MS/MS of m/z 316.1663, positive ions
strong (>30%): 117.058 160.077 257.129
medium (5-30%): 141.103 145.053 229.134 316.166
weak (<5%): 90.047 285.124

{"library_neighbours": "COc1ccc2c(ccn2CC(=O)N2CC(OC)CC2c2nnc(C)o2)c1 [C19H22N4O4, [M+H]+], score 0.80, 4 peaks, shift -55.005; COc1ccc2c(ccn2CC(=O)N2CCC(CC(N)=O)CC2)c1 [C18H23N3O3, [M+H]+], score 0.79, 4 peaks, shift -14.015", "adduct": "[M+H]+", "candidate_formulas": "C17H21N3O3 (+2.3 ppm), C14H25ClF3NO (+4.3 ppm), C11H23F2N3O5 (-4.9 ppm), C8H26N7O2PS (-5.1 ppm), C14H22F5NO (-9.9 ppm); 34 CHNOPSFCl formulas within 10 ppm", "formula": "C17H21N3O3", "fragments": "257.129 C15H17N2O2+; 229.134 C14H17N2O+; 160.077 C10H10NO+; 145.053 C9H7NO+; 117.058 C8H7N+", "smiles": "n1(CC(=O)N2CCCC2C(=O)NC)ccc2cc(OC)ccc21", "instrument": "Bruker timsTOF Pro 2", "collision_energy": "20/40/60 eV combined", "ccs": "174.6"}
